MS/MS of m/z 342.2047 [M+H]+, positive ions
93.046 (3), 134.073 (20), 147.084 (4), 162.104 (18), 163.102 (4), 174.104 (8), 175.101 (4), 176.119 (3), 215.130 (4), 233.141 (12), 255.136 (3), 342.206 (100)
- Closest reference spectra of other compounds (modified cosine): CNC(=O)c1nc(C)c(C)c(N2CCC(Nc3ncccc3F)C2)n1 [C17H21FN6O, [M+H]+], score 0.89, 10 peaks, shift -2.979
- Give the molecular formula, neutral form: C17H23N7O
- Annotation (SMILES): CNC(=O)c1nc(C)c(C)c(N2CCC(Nc3ncc(C)cn3)C2)n1
- Instrument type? Bruker timsTOF Pro 2
- Which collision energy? stepped 20/40/60 eV
- CCS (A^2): 188.1
